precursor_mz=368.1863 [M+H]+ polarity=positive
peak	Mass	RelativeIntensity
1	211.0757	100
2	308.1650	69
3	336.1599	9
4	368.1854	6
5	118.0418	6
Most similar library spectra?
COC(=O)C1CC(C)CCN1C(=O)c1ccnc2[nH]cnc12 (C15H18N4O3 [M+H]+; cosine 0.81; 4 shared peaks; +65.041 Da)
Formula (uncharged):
C22H25NO4
Identify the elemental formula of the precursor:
C22H26NO4+
Neutral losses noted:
CH4O (methanol) to 336.1599
Detected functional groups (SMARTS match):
ester, amide, methoxy, benzene ring
What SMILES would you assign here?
COC(=O)C1(NC(=O)c2ccc(COc3ccccc3)cc2)CCCCC1
Which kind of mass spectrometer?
Bruker timsTOF Pro 2
CE:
20 eV
Collision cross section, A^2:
196.5
